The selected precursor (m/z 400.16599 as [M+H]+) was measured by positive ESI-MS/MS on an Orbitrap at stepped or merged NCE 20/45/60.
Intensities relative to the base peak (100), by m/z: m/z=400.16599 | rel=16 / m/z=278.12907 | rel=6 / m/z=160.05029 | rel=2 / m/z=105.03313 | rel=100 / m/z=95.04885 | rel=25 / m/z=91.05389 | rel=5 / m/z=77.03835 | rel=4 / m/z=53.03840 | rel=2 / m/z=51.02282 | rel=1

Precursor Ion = C24H22N3O3+
Fragments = 278.12907 C17H16N3O+; 105.03313 C7H5O+; 91.05389 C7H7+; 77.03835 C6H5+
Formula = C24H21N3O3
Rdbe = 16
Class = Organoheterocyclic compounds / Benzimidazoles
Smiles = c1(C(=O)Nc2nc3cc(C(=O)O)ccc3n2CCCc2ccccc2)ccccc1
